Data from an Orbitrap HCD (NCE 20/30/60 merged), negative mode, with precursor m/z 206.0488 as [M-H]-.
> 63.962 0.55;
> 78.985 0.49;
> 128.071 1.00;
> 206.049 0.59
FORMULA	C7H13NO4S
GROUPS	carboxylic acid, sulfonamide, piperidine
SMILES	CS(=O)(=O)N1CCCCC1C(=O)O
NAME	1-(methylsulfonyl)piperidine-2-carboxylic acid
